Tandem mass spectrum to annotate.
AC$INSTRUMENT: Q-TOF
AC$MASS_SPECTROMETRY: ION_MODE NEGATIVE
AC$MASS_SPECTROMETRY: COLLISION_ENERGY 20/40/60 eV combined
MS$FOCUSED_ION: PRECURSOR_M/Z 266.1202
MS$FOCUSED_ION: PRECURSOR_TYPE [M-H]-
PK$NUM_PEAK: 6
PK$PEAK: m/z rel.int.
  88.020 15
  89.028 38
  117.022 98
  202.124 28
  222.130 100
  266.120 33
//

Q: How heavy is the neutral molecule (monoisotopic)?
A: 267.1271
Q: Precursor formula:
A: C14H17FNO3-
Q: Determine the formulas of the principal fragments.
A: 222.130 C13H17FNO-, 202.124 C13H16NO-, 117.022 C7H3NO-
Q: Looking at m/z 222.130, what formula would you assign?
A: C13H17FNO-
Q: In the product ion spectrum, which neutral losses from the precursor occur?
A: CO2 (carbon dioxide) to 222.130
Q: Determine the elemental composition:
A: C14H18FNO3
Q: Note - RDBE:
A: 6
Q: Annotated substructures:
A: carboxylic acid; amide; benzene ring; aryl fluoride
Q: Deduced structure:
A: OC(=O)c1ccc(C(=O)NC(C)(CC)CC)c(F)c1
